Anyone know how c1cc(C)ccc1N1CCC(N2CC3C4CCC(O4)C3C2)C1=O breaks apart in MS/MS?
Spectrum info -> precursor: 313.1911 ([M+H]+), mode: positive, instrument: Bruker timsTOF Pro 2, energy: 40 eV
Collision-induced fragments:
82.0658,3 (C5H8N+)
91.0547,3 (C7H7+)
93.0580,4 (C6H7N+)
93.0705,3 (C7H9+)
95.0860,4 (C7H11+)
118.0658,3 (C8H8N+)
120.0813,62 (C8H10N+)
122.0969,4 (C8H12N+)
148.1124,3 (C10H14N+)
166.1233,100 (C10H16NO+)
174.0913,9 (C11H12NO+)
178.1234,3 (C11H16NO+)
203.1185,4 (C12H15N2O+)
313.1902,5 (C19H25N2O2+)
CCS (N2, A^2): 178.1
